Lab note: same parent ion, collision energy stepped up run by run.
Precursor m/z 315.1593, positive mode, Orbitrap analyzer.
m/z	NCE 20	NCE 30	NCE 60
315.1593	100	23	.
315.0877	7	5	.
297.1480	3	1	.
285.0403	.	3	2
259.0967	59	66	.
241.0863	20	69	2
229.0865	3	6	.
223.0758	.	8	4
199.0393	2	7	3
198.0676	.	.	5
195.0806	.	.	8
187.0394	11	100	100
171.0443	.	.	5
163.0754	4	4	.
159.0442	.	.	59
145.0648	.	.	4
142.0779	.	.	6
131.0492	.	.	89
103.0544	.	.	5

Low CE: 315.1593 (C19H23O4+) most intense. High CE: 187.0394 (C11H7O3+) most intense.
- Which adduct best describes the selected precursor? [M+H]+
- Determine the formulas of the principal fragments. 259.0967 C15H15O4+, 241.0863 C15H13O3+, 187.0394 C11H7O3+, 159.0442 C10H7O2+, 131.0492 C9H7O+
- Molecular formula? C19H22O4
- Record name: 2-(2-hydroxypropan-2-yl)-9-(3-methylbut-2-enyl)-2,3-dihydrofuro[3,2-g]chromen-7-one
- Connectivity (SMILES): CC(C)=CCc1c2c(cc3ccc(=O)oc13)CC(C(C)(C)O)O2
